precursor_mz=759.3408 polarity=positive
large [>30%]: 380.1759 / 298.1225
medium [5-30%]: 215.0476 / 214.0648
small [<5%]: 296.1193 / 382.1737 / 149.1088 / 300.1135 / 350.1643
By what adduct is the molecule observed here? [2M+H]+
So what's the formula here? C17H25N5O3S
Major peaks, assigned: 214.0648 C8H12N3O2S+
RDBE: 8
Molecular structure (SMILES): Cn1cc(C2CCCCN2S(=O)(=O)c2cnn(C3CCOCC3)c2)cn1
Instrument: Bruker timsTOF Pro 2
Collision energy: stepped 20/40/60 eV
Collision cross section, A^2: 284.3
